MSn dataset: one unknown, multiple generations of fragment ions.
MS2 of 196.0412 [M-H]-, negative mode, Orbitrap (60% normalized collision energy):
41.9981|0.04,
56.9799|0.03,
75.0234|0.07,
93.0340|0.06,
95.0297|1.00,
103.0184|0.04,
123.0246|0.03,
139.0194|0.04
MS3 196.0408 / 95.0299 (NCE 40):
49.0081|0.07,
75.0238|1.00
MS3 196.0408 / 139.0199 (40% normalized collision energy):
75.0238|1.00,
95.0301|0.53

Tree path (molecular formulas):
C9H7FNO3-, minus C3H3NO3 gives C6H4F-
C9H7FNO3-, minus C2H3NO gives C7H4FO2-
Based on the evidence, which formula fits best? C9H8FNO3. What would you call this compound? p-Fluorohippuric acid. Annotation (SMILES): O=C(O)CNC(=O)c1ccc(F)cc1.
